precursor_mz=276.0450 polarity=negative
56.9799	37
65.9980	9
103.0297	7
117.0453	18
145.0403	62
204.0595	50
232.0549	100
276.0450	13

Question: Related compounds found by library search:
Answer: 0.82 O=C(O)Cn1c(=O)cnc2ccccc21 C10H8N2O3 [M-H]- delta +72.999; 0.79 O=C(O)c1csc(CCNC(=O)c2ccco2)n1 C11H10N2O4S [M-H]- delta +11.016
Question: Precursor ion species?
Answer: [M-H]-
Question: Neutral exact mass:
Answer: 277.0521
Question: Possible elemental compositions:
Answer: C12H11N3O3S (+0.6 ppm), C7H14F2NO6P (-1.5 ppm), C11H13ClFNO4 (+2.0 ppm), C15H7F4N (+2.9 ppm), C7H12ClN7OS (+3.7 ppm); 22 CHNOPSFCl formulas within 5 ppm
Question: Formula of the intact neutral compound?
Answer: C12H11N3O3S
Question: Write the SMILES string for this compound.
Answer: O=C(O)c1csc(CCNC(=O)c2ccccn2)n1
Question: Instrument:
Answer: Orbitrap ID-X
Question: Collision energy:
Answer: merged NCE 15/20/60
